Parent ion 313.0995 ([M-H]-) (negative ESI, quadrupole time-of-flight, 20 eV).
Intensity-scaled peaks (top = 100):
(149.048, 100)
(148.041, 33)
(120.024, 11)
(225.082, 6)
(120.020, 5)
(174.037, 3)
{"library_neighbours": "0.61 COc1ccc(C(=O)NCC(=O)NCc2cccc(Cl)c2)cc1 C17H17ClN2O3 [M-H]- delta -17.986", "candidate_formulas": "C17H15FN2O3 (+0.3 ppm), C17H18N2O2S (-6.8 ppm), C15H12F2N6 (-7.6 ppm); 54 CHNOPSFCl formulas within 10 ppm", "formula": "C17H15FN2O3", "fragments": "149.048 C8H7NO2-; 148.041 C8H6NO2-; 120.024 C7H3FN-", "smiles": "N#Cc1cc(F)ccc1COc1ccc(C(=O)NCCO)cc1"}
